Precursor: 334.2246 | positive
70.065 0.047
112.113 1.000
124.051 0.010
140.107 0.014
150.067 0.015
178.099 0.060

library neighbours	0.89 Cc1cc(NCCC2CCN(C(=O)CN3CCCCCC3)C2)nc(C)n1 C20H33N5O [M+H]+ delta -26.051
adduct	[M+H]+
neutral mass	333.2165
candidate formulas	C14H28FN5O3 (-0.9 ppm), C15H32N3O3P (-2.4 ppm), C17H27N5O2 (+2.5 ppm), C17H35NOS2 (+4.0 ppm), C15H26F3N5 (+9.9 ppm); 13 CHNOPSFCl formulas within 10 ppm
formula	C17H27N5O2
fragments	178.099 C9H12N3O+; 112.113 C7H14N+; 70.065 C4H8N+
smiles	CC1CCN(CC(=O)NC2CCCN(c3ncc[nH]c3=O)C2)CC1
instrument	Bruker timsTOF Pro 2
collision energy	40 eV
ccs	184.1
